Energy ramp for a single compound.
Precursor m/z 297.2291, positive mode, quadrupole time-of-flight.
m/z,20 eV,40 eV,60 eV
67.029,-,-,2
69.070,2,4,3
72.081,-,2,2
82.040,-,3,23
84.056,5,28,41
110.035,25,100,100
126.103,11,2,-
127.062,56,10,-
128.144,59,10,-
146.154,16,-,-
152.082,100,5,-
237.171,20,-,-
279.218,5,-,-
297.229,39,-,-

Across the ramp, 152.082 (C7H10N3O+) is the base peak at the low end and 110.035 (C4H4N3O+) at the high end.
State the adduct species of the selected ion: [M+H]+
Annotated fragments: 237.171 C12H21N4O+, 152.082 C7H10N3O+, 146.154 C8H20NO+, 128.144 C8H18N+, 127.062 C4H7N4O+, 126.103 C6H12N3+, 110.035 C4H4N3O+, 84.056 C3H6N3+
Formula: C15H28N4O2
Tentative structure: CCCC(O)(CCC)CNC(=O)Nc1ccnn1C(C)C
